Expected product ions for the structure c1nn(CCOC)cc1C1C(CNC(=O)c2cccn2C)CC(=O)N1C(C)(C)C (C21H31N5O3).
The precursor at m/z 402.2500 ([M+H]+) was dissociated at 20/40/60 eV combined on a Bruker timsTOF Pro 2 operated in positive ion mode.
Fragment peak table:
> 30 %: 210.125 222.125 266.187 278.187. 5–30 %: 108.045 133.077 145.077 161.072 165.103 177.103 190.099 193.098. ≤ 5 %: 119.062 178.103 205.098 402.252.
